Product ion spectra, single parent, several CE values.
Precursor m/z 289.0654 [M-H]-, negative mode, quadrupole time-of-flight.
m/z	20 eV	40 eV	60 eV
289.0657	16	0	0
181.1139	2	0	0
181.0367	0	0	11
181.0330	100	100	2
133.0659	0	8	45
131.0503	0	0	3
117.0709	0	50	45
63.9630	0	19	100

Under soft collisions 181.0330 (C9H9O2S-) leads; under hard collisions 63.9630 (O2S-) leads.
Which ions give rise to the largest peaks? 181.0330 C9H9O2S-, 117.0709 C9H9-, 63.9630 O2S-. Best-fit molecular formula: C14H14N2O3S. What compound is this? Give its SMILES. O=S(=O)(Nc1cccnc1O)c1ccc2c(c1)CCC2.
